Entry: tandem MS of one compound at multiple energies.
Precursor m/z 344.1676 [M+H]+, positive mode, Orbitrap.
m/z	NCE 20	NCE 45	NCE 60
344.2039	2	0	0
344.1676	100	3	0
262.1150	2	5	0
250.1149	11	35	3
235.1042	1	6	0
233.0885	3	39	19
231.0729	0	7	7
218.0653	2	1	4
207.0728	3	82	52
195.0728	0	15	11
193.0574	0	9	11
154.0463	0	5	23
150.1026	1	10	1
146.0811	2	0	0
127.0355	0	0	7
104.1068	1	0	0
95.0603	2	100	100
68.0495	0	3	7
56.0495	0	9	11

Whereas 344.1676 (C18H20F2N5+) is the most intense fragment under gentle conditions, 95.0603 (C5H7N2+) prevails under harsh ones.
Formula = C18H19F2N5
Smiles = Cc1cn[nH]c1CNC1CCc2nc(-c3ccc(F)cc3F)cn2C1
